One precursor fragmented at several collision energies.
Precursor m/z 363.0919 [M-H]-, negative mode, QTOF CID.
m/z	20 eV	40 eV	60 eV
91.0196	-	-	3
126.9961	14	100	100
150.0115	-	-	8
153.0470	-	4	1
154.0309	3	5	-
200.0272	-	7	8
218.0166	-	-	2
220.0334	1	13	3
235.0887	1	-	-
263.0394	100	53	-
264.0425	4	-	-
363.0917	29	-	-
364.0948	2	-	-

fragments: 126.9961 C6H4ClO-
formula: C18H18ClFN2O3
smiles: c1cc(OC(C(=O)Nc2ccc(F)c(C(N)=O)c2)C(C)C)ccc1Cl
